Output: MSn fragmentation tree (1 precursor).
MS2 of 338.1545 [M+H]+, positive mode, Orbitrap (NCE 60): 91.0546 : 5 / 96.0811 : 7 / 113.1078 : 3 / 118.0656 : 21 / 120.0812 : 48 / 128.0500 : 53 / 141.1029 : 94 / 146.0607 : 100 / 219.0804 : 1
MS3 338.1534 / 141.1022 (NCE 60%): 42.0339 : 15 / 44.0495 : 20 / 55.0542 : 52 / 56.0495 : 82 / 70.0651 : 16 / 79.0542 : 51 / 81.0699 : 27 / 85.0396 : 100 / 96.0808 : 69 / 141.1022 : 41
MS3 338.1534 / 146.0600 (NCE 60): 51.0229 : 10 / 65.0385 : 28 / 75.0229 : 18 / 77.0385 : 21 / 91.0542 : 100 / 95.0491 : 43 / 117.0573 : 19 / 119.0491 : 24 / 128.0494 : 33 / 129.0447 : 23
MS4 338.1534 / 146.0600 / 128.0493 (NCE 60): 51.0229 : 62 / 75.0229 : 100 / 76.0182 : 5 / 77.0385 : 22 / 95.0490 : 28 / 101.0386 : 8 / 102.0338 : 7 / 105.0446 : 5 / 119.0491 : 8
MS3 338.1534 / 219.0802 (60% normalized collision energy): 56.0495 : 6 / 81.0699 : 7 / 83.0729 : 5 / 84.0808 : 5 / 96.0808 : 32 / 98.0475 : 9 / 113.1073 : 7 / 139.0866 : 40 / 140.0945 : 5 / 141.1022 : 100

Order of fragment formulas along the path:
C16H24N3O3S+, minus C9H11NO2S gives C7H13N2O+
C16H24N3O3S+, minus C7H16N2O2S gives C9H8NO+, minus H2O gives C9H6N+
FORMULA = C16H23N3O3S
SMILES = CS(=O)(=O)NCC1CCCCN1C(=O)N1CCc2ccccc21
